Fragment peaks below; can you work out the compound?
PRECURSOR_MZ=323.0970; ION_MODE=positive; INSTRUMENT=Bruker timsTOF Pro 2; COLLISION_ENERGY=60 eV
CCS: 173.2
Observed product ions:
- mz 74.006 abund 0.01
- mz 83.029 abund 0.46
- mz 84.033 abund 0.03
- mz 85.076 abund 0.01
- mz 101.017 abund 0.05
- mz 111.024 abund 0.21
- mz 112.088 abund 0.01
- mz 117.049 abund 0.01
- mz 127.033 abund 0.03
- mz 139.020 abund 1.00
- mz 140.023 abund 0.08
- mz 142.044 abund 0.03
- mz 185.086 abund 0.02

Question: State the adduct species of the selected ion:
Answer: [M+H]+
Question: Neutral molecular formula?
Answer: C14H15FN4O2S
Question: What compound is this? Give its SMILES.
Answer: C1CN(c2nc(C)ns2)CCN1C(=O)c1ccc(O)cc1F
Question: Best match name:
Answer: 3-fluoro-4-[4-(3-methyl-1,2,4-thiadiazol-5-yl)piperazine-1-carbonyl]phenol
